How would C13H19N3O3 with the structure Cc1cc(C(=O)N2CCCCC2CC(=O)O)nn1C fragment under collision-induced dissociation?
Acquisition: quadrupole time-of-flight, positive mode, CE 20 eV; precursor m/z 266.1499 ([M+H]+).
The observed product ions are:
strong (>30%): 123.056 [C6H7N2O+] 206.130 [C11H16N3O+] 266.150 [C13H20N3O3+]
medium (5-30%): 248.140 [C13H18N3O2+] 141.067 84.081 [C5H10N+]
weak (<5%): 126.092 [C7H12NO+]
CCS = 158.6
